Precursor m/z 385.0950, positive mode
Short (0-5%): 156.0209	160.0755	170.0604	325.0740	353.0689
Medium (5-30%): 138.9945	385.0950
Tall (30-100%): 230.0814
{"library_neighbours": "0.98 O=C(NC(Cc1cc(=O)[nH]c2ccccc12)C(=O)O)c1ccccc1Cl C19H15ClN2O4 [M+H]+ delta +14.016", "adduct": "[M+H]+", "formula": "C20H17ClN2O4", "precursor_ion": "C20H18ClN2O4+", "smiles": "COC(=O)C(Cc1cc(=O)[nH]c2ccccc12)NC(=O)c1ccc(Cl)cc1", "name": "Rebamipide methyl ester", "instrument": "Orbitrap ID-X", "collision_energy": "NCE 20"}
